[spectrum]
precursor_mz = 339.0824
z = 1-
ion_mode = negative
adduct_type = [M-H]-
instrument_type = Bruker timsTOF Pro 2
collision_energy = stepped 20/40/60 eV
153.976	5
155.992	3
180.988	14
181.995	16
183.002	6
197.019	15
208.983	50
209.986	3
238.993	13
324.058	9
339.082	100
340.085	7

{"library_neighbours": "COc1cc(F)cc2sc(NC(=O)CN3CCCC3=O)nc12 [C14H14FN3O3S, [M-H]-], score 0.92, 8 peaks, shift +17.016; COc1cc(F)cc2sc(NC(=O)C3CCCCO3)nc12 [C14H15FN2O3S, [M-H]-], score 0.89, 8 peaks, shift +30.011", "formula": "C15H17FN2O4S", "smiles": "COc1cc(F)cc2sc(NC(=O)COCC3CCOC3)nc12", "name": "N-(6-fluoro-4-methoxy-1,3-benzothiazol-2-yl)-2-[(oxolan-3-yl)methoxy]acetamide"}
